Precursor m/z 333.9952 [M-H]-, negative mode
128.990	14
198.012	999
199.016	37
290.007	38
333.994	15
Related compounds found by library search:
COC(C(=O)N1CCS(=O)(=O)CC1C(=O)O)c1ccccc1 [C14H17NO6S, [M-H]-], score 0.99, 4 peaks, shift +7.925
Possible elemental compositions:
C12H11ClFNO5S (-1.7 ppm), C10H10ClF4NO3S (+5.6 ppm), C14H5N7S2 (-6.9 ppm), C12H14ClNO4S2 (-8.4 ppm), C8H15ClNO7PS (+8.8 ppm); 94 CHNOPSFCl formulas within 10 ppm
Which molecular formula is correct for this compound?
C12H11ClFNO5S
Neutral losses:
CO2 (carbon dioxide) to 290.007
Compound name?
4-(3-chloro-4-fluorobenzoyl)-1,1-dioxo-1lambda6-thiomorpholine-3-carboxylic acid
Structure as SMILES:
O=C(O)C1CS(=O)(=O)CCN1C(=O)c1ccc(F)c(Cl)c1
Which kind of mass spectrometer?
Bruker timsTOF Pro 2
Which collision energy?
20 eV
Collision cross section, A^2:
167.6
